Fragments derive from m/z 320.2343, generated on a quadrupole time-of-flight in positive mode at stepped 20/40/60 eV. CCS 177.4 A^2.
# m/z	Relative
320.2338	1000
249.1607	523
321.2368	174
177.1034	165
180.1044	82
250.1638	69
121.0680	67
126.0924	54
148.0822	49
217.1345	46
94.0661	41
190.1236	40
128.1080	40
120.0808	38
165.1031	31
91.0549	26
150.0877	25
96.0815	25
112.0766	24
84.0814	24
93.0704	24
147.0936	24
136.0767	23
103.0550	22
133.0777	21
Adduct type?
[M+H]+
So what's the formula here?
C18H29N3O2
Which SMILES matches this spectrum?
C1C(OC)CC(CN2CCCC2)N1Cc1noc2c1CCCC2
What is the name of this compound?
3-{[(2S,4S)-4-methoxy-2-[(pyrrolidin-1-yl)methyl]pyrrolidin-1-yl]methyl}-4,5,6,7-tetrahydro-1,2-benzoxazole
